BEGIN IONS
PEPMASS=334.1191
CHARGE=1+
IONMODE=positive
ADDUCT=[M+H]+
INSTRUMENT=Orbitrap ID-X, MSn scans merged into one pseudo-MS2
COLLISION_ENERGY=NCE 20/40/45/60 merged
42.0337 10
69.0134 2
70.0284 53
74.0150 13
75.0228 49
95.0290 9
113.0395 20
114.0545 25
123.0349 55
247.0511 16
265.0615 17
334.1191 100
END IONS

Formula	C16H16FN3O4
Fragments	247.0511 C12H8FN2O3+, 114.0545 C5H8NO2+, 95.0290 C6H4F+, 75.0228 C6H3+, 70.0284 C3H4NO+, 42.0337 C2H4N+
Groups	amide, methoxy, benzene ring, morpholine, aryl fluoride
Smiles	COc1cc(=O)n(-c2ccc(F)cc2)nc1C(=O)N1CCOCC1
